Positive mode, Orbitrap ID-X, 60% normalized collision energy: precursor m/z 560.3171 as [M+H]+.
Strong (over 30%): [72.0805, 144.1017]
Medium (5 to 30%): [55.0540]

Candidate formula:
C26H45N3O10
Major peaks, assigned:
144.1017 C7H14NO2+, 72.0805 C4H10N+, 55.0540 C4H7+
To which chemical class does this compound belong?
Organic acids and derivatives > Peptidomimetics > Depsipeptides
Connectivity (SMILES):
CC(O)C(=O)NC(C(=O)OC(C(=O)NC(C(=O)OC(C)C(=O)NC(C(=O)O)C(C)C)C(C)C)C(C)C)C(C)C
